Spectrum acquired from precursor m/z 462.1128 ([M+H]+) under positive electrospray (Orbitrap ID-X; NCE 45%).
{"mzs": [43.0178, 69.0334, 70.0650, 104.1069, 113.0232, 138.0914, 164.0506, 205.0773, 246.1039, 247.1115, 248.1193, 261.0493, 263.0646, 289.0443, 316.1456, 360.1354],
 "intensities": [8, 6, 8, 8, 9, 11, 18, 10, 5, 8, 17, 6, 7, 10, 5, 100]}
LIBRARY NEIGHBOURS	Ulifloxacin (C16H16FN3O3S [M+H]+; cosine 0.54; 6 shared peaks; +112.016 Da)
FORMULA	C21H20FN3O6S
RDBE	13
NAME	Prulifloxacin
SMILES	Cc1oc(=O)oc1CN1CCN(c2cc3c(cc2F)c(=O)c(C(=O)O)c2n3C(C)S2)CC1
